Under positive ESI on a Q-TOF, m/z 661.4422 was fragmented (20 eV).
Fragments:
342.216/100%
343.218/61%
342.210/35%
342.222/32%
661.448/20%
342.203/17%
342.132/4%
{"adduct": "[2M+Na]+", "formula": "C18H29N3O2", "fragments": "342.216 C18H29N3NaO2+"}
